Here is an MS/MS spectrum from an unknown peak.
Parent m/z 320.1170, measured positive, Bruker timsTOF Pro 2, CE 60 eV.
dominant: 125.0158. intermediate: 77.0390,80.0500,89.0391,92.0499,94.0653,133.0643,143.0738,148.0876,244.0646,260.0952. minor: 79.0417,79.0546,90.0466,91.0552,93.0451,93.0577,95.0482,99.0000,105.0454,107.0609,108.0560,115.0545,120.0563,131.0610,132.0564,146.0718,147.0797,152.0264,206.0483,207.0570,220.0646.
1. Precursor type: [M+H]+
2. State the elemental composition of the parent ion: C16H19ClN3O2+
3. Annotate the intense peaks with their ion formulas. 260.0952 C14H15ClN3+, 244.0646 C13H11ClN3+, 148.0876 C8H10N3+, 125.0158 C7H6Cl+, 120.0563 C6H6N3+, 89.0391 C7H5+, 79.0546 C6H7+, 77.0390 C6H5+
4. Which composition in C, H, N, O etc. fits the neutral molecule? C16H18ClN3O2
5. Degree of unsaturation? 9
6. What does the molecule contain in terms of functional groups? ester, methoxy, benzene ring, aryl chloride
7. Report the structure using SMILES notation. COC(=O)C1CCc2nnc(Cc3ccc(Cl)cc3)n2CC1
